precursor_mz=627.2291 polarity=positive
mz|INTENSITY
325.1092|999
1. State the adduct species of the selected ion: [2M+Na]+
2. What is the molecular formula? C15H18N4OS
3. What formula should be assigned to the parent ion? C30H36N8NaO2S2+
4. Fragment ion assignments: 325.1092 C15H18N4NaOS+
5. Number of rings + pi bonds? 9
6. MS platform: Bruker timsTOF Pro 2
7. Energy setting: 40 eV
8. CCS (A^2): 258.3
